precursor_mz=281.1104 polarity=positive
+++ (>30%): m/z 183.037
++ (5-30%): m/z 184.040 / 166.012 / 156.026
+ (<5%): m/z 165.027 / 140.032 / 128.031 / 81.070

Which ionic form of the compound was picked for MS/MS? [M+H]+. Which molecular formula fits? C14H14F2N2O2. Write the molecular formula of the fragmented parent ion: C14H15F2N2O2+. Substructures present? alcohol; benzene ring; pyrimidine; aryl fluoride. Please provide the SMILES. O=c1c2cc(F)c(F)cc2ncn1CC1(O)CCCC1. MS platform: Bruker timsTOF Pro 2. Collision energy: 40 eV.
